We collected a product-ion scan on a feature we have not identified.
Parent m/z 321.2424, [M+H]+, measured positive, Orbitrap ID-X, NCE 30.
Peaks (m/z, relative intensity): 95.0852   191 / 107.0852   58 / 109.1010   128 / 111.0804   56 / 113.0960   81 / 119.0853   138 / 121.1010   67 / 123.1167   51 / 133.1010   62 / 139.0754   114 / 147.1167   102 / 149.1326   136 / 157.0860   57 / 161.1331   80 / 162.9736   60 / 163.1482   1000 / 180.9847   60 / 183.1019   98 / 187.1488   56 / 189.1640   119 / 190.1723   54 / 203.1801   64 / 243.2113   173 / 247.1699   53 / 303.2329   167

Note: [M+H]+ assumed; M = 321.2424 - 1.0073 = 320.2351 Da.
Searched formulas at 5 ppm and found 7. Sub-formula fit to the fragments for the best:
C20H32O3 -0.1 ppm, 96%
C13H32N6OS -2.2 ppm, 27%
C14H33N4O2P +3.2 ppm, 26%
C13H29FN6O2 +4.8 ppm, 34%
Anyone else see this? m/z 303.2329 fits C20H31O2+ from C20H32O3 but nothing from C13H29FN6O2.
The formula C20H32O3 best accounts for the observed fragments, at -0.1 ppm and RDBE 5.
Sub-formulas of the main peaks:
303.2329 C20H31O2+, loss of water (H2O)
243.2113 C18H27+, loss of C2H6O3
163.1482 C12H19+, loss of C8H14O3
119.0853 C9H11+, loss of C11H22O3
95.0852 C7H11+, loss of C13H22O3
Here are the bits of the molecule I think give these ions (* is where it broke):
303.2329 *C(=O)CC1(C)CCC2(O1)C(C)=CCC1C(C)(C)CCCC12C
Record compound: Grindelic acid [C20H32O3] CC1=CCC2C(C)(C)CCCC2(C)C12CCC(C)(CC(=O)O)O2
Biosynthesis-based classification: Terpenoids / Diterpenoids
What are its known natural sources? Grindelia hirsutula, Grindelia squarrosa, Grindelia nana, Grindelia camporum and 7 more
